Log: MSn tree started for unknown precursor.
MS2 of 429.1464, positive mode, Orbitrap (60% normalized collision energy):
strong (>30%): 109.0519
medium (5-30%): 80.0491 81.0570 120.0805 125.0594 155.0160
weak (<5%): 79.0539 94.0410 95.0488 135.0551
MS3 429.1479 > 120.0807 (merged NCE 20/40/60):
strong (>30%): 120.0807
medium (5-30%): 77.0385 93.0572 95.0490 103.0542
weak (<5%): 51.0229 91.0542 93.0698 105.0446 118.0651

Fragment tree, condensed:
C22H25N2O5S+ -(C14H15NO5S)-> C8H10N+
- Ionization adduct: [M+H]+
- What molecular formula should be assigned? C22H24N2O5S
- Which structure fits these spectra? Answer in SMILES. COc1ccc(OC)c(S(=O)(=O)NCC(c2ccco2)N2CCc3ccccc32)c1
